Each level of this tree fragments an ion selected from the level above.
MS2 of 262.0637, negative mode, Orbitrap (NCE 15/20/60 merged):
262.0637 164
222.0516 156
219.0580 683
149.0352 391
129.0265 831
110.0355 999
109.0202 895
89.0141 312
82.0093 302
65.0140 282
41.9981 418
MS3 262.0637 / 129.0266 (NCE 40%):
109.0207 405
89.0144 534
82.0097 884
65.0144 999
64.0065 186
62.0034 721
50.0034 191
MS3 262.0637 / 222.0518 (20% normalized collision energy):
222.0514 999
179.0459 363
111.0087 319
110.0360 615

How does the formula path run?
C9H10F2N3O4-, minus C4H7NO4 gives C5H3F2N2-
C9H10F2N3O4-, minus F2H2 gives C9H8N3O4-
Q: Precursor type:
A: [M-H]-
Q: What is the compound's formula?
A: C9H11F2N3O4
Q: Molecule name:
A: gemcitabine
Q: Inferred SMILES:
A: Nc1ccn(C2OC(CO)C(O)C2(F)F)c(=O)n1
Q: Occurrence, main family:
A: Trichocomaceae
